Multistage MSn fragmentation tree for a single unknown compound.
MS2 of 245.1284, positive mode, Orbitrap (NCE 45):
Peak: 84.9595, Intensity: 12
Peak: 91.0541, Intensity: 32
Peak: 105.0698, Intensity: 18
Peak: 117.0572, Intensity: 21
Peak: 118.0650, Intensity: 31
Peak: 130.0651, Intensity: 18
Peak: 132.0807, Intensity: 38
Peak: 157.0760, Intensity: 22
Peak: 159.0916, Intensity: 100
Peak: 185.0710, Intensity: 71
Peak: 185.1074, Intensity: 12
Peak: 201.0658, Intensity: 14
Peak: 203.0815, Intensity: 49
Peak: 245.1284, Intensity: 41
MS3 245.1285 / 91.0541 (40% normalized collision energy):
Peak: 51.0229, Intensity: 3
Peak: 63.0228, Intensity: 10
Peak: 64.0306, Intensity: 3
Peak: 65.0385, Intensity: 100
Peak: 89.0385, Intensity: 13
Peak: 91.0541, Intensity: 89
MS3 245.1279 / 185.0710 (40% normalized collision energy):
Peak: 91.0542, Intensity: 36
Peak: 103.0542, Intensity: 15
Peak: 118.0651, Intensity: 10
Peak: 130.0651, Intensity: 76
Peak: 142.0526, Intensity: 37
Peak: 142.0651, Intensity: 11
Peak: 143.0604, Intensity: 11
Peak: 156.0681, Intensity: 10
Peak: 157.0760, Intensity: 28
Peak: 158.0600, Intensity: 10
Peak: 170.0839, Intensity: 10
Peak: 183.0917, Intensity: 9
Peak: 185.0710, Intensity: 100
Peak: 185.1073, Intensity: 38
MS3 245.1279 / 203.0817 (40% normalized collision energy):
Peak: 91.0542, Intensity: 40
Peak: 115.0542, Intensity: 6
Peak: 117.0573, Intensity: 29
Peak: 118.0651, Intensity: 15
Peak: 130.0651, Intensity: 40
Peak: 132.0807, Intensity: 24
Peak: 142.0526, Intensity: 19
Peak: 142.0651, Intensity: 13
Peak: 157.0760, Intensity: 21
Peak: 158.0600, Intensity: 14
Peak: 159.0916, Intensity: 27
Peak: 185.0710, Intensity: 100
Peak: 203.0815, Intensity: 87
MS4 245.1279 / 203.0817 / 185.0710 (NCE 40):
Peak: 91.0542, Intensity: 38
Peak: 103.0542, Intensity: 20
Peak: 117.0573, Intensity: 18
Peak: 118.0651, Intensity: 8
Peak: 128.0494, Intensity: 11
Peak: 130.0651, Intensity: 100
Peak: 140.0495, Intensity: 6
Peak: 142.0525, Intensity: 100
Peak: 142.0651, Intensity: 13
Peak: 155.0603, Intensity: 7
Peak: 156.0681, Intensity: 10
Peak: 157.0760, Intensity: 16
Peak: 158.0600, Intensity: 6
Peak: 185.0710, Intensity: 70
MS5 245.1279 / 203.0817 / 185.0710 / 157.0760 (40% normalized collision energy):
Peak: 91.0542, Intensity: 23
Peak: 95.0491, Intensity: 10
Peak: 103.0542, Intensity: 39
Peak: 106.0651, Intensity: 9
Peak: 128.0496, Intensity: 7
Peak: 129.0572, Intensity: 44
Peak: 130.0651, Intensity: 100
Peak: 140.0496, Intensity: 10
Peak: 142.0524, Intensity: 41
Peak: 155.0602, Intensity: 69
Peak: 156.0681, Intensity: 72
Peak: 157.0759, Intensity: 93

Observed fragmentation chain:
C14H17N2O2+, minus C7H10N2O2 gives C7H7+
C14H17N2O2+, minus C3H8O gives C11H9N2O+
C14H17N2O2+, minus C3H6 gives C11H11N2O2+, minus H2O gives C11H9N2O+, minus CO gives C10H9N2+
Question: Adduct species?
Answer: [M+H]+
Question: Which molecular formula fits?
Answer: C14H16N2O2
Question: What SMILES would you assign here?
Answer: n1(-c2ccccc2C)ncc(C(=O)O)c1C(C)C
